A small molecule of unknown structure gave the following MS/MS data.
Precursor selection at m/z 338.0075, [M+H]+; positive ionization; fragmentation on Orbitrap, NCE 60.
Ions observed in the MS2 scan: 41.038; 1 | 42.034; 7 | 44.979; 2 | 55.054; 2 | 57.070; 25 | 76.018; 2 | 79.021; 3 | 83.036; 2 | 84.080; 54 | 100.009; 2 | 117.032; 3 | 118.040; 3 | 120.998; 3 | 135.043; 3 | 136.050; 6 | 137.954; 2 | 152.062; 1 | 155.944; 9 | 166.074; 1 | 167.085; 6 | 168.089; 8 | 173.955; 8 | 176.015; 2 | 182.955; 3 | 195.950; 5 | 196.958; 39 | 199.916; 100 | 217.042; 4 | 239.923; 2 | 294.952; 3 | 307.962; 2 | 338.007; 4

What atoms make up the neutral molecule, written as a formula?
C12H12BrN5S
Identify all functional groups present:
pyridine, aryl bromide
Enter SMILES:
c1ncc(Br)cc1-c1nn2c(CC(C)C)nnc2s1
Structure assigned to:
6-(5-bromo-3-pyridinyl)-3-isobutyl[1,2,4]triazolo[3,4-b][1,3,4]thiadiazole
